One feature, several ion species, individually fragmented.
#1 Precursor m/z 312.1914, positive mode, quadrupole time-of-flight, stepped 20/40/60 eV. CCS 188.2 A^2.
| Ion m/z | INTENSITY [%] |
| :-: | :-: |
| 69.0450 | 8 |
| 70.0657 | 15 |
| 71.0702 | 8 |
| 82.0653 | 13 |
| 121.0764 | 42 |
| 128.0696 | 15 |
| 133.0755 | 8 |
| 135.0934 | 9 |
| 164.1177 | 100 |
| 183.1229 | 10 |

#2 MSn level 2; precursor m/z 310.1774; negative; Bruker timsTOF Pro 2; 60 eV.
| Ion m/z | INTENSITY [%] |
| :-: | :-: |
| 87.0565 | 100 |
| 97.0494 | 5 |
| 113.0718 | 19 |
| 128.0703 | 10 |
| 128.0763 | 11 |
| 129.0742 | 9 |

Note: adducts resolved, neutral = 311.1841 from 312.1914 as [M+H]+, 311.1847 from 310.1774 as [M-H]-.
Predicted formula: C15H25N3O4. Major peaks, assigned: from the [M+H]+ precursor, 164.1177 C9H14N3+, 128.0696 C6H10NO2+, 121.0764 C7H9N2+, 82.0653 C5H8N+, 70.0657 C4H8N+. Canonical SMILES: CC(=O)NC(C)C(=O)NC1CC(N(CC(=O)O)CC2CC2)C1.
